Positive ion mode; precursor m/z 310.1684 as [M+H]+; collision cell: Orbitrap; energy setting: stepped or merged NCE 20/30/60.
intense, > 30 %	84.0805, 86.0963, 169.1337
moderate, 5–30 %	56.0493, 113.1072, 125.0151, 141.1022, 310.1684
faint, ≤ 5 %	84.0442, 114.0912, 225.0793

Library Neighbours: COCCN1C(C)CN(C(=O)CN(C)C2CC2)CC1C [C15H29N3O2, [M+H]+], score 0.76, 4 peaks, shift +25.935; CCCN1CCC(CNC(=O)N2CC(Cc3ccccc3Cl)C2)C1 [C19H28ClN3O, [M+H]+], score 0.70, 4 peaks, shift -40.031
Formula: C16H24ClN3O
Precursor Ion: C16H25ClN3O+
Fragments: 225.0793 C11H14ClN2O+; 169.1337 C9H17N2O+; 141.1022 C7H13N2O+; 125.0151 C7H6Cl+; 113.1072 C6H13N2+; 86.0963 C5H12N+; 84.0805 C5H10N+; 56.0493 C3H6N+
Diagnostic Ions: 125.0151 = chlorobenzyl; 84.0805 = tetrahydropyridinium (piperidine type)
Smiles: NC(CCNCc1ccc(Cl)cc1)C(=O)N1CCCCC1
